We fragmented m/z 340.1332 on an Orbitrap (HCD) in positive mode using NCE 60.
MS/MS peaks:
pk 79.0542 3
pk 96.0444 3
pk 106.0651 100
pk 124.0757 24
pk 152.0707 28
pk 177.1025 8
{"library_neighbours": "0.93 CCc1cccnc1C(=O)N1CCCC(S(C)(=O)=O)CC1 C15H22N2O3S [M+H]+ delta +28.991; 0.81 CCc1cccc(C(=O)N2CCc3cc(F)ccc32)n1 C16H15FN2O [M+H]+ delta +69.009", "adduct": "[M+H]+", "candidate_formulas": "C14H19FN5O2P (-0.3 ppm), C15H21N3O4S (+1.9 ppm), C20H18FNO3 (-3.4 ppm), C10H22ClN7O2S (+4.4 ppm); 30 CHNOPSFCl formulas within 5 ppm", "formula": "C15H21N3O4S", "groups": "amide; sulfone; pyridine", "smiles": "CCc1cccnc1C(=O)NC(C)C(=O)N1CCS(=O)(=O)CC1"}
